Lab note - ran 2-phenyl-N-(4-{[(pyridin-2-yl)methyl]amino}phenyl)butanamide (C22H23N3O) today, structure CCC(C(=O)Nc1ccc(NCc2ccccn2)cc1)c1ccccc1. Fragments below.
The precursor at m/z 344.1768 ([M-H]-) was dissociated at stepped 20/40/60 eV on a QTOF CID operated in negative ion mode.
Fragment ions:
[133.040,30.1% C7H5N2O-; 224.083,74.5% C13H10N3O-; 252.127,42.0% C16H16N2O-; 344.176,100.0% C22H22N3O-]
Ion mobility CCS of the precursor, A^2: 196.8
